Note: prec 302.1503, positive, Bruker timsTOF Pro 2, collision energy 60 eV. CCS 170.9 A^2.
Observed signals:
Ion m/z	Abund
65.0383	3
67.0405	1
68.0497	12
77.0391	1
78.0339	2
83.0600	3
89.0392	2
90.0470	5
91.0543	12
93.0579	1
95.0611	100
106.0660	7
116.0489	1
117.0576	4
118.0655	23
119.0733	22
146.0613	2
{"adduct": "[M+H]+", "formula": "C16H19N3O3", "smiles": "Cc1cnn(CC(=O)Nc2ccc(CC(C)C(=O)O)cc2)c1"}
